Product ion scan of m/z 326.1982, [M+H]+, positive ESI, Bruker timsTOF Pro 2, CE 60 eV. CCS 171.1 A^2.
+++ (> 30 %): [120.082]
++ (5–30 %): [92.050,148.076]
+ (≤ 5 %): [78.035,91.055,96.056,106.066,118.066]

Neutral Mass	325.1903
Formula	C18H23N5O
Fragments	148.076 C9H10NO+; 120.082 C8H10N+; 92.050 C6H6N+
Smiles	O=C(CCCc1ccccn1)N1CCC(Nc2cccnn2)CC1
Name	1-{4-[(pyridazin-3-yl)amino]piperidin-1-yl}-4-(pyridin-2-yl)butan-1-one
